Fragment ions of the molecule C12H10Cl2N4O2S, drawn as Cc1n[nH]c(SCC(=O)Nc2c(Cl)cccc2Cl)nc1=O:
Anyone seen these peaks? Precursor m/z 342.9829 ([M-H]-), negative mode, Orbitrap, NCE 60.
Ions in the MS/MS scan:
major (>30%) at m/z 41.9980 [CNO-]	72.9747 [C2HOS-]	97.9699	159.9717	182.0020.
moderate (5-30%) at m/z 57.9751 [CNS-]	112.9808	114.0011	140.9756	142.0071	154.0073 [C5H4N3OS-]	191.9960.
